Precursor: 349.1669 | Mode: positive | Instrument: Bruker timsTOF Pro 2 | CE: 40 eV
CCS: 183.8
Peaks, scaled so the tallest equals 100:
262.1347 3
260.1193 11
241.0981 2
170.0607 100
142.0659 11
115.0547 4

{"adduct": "[M+H]+", "formula": "C20H20N4O2", "smiles": "Cc1ccc(NC(=O)CN(C)C(=O)c2cccc3ccc(C)nc23)nc1", "name": "2-[N-methyl-1-(2-methylquinolin-8-yl)formamido]-N-(5-methylpyridin-2-yl)acetamide"}
